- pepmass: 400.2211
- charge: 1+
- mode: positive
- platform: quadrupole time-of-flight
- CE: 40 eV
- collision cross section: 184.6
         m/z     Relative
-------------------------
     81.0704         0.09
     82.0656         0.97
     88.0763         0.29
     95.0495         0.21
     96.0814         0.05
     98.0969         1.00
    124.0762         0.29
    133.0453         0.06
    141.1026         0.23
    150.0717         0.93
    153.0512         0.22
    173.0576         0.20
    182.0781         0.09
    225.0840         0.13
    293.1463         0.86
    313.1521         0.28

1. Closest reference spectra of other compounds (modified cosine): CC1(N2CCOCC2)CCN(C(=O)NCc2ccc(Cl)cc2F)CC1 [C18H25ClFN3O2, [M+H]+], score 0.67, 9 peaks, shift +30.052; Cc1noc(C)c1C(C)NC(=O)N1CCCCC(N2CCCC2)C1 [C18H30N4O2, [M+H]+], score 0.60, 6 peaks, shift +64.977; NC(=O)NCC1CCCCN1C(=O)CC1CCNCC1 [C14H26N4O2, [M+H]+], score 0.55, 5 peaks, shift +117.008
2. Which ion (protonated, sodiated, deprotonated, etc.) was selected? [M+H]+
3. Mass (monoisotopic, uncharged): 399.2134
4. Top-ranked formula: C20H28F3N3O2
5. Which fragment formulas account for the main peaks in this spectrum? 150.0717 C9H9FN+; 98.0969 C6H12N+; 82.0656 C5H8N+
6. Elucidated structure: CC(NC(=O)N1CCC(C)(N2CCOCC2)CC1)c1ccccc1C(F)(F)F
